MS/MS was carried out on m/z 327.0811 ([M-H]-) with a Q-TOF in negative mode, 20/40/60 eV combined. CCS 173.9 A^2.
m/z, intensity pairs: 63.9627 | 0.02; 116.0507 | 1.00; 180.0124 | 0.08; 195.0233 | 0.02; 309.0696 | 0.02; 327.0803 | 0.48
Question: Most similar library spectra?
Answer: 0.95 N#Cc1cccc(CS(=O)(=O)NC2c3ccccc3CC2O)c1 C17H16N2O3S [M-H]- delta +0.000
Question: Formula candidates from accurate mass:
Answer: C17H16N2O3S (+0.6 ppm), C15H18FO5P (+2.4 ppm), C17H16F4S (-7.6 ppm), C19H14F2O3 (-8.3 ppm), C14H26Cl2S2 (+9.4 ppm); 78 CHNOPSFCl formulas within 10 ppm
Question: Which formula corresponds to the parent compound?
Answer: C17H16N2O3S
Question: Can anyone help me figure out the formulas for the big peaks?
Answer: 180.0124 C8H6NO2S-; 116.0507 C8H6N-
Question: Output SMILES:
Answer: N#Cc1ccc(CS(=O)(=O)NC2c3ccccc3CC2O)cc1
Question: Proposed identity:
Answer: 1-(4-cyanophenyl)-N-[(1S,2R)-2-hydroxy-2,3-dihydro-1H-inden-1-yl]methanesulfonamide
